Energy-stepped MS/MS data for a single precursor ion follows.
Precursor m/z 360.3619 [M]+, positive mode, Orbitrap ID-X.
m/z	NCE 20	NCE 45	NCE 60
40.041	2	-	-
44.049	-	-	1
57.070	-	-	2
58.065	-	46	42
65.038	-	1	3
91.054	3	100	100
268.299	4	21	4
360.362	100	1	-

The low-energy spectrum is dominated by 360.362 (C25H46N+), the high-energy spectrum by 91.054 (C7H7+).
{"fragments": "268.299 C18H38N+; 91.054 C7H7+; 58.065 C3H8N+", "formula": "C25H46N+", "class": "Benzenoids > Benzene and substituted derivatives > Phenylmethylamines", "name": "Cetalkonium", "smiles": "CCCCCCCCCCCCCCCC[N+](C)(C)Cc1ccccc1"}
